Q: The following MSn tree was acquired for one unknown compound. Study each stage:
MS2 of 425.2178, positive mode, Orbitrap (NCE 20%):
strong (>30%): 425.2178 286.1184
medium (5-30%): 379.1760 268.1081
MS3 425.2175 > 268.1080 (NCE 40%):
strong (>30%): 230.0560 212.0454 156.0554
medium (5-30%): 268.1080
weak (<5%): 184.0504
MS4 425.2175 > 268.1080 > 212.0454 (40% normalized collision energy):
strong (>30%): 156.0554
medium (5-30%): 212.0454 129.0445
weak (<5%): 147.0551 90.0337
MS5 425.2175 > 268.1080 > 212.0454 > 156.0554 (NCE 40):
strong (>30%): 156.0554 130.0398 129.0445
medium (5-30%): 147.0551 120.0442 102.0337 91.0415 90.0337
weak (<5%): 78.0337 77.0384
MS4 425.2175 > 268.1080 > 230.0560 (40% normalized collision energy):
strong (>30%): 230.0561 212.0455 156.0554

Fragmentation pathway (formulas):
C23H29N4O4+ -(C8H15NO2)-> C15H14N3O2+ -(C4H8)-> C11H6N3O2+ -(C2O2)-> C9H6N3+
{"adduct": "[M+H]+", "formula": "C23H28N4O4", "name": "ETHYL 1-[5-(2-METHYLPROPYL)-4-OXO-4H,5H-PYRAZOLO[1,5-A]QUINOXALINE-2-CARBONYL]PIPERIDINE-3-CARBOXYLATE", "smiles": "C(C)(C)Cn1c(=O)c2cc(C(=O)N3CCCC(C(=O)OCC)C3)nn2c2ccccc21"}
